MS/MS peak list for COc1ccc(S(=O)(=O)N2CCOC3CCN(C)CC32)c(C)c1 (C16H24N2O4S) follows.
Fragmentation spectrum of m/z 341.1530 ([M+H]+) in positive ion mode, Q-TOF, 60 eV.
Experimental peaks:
77.0392	281	C6H5+
82.0658	455	C5H8N+
83.0731	265	C5H9N+
91.0551	668	C7H7+
96.0814	272	C6H10N+
112.0767	183	C6H10NO+
121.0656	999	C8H9O+
137.0605	214
CCS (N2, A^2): 181.9
